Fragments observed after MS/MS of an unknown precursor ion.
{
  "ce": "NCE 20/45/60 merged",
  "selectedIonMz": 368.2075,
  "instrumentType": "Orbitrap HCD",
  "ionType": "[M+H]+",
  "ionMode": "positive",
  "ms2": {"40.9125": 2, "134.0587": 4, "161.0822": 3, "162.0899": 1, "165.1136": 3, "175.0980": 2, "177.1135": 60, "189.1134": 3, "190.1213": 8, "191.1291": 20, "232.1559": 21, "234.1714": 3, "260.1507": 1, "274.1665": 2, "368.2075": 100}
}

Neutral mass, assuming [M+H]+: 368.2075 - 1.0073 = 367.2002 Da.
19 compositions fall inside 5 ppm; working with C20H25N5O2 (-1.6 ppm; RDBE 11).
Annotated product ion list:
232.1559 C12H18N5+, loss of C8H8O2
191.1291 C10H15N4+, loss of C10H11NO2
190.1213 C10H14N4+, loss of C10H12NO2
177.1135 C9H13N4+, loss of C11H13NO2
134.0587 C6H6N4+, loss of C14H20NO2
Matched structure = 1-(4-{2-ETHYL-2H,3H-IMIDAZO[1,2-C]PYRIMIDIN-7-YL}PIPERAZIN-1-YL)-2-PHENOXYETHAN-1-ONE, C20H25N5O2, CCC1CN2C=NC(N3CCN(C(=O)COc4ccccc4)CC3)=CC2=N1
